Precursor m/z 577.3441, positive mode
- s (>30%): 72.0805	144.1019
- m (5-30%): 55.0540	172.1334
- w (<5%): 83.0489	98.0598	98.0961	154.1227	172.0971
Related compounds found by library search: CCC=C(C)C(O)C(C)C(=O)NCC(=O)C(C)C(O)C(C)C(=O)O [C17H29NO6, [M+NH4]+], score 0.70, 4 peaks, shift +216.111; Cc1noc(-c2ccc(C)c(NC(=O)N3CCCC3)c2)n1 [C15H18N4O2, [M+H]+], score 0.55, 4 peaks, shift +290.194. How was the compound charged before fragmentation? [M+NH4]+. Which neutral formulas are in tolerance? C26H45N3O10 (-0.4 ppm), C35H45NO3S (-3.1 ppm), C25H43ClF5N5O (+4.7 ppm); 105 CHNOPSFCl formulas within 5 ppm. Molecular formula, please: C26H45N3O10. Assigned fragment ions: 144.1019 C7H14NO2+; 72.0805 C4H10N+; 55.0540 C4H7+. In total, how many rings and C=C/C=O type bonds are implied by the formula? 6. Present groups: carboxylic acid, ester, amide, alcohol. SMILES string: CC(O)C(=O)NC(C(=O)OC(C(=O)NC(C(=O)OC(C)C(=O)NC(C(=O)O)C(C)C)C(C)C)C(C)C)C(C)C. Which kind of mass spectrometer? Orbitrap ID-X. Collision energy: NCE 60%.
